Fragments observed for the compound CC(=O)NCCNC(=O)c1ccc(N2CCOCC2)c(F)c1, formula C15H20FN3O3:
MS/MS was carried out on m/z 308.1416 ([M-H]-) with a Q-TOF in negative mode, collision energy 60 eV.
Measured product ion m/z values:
Product m/z;abundance
75.024;22
80.049;4
80.053;3
88.019;9
89.028;4
90.035;28
91.019;100
104.051;39
116.050;85
124.053;3
130.066;56
132.047;7
132.053;3
134.061;4
136.053;4
142.066;7
144.045;5
158.059;4
160.076;28
180.082;36
Collision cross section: 181.1
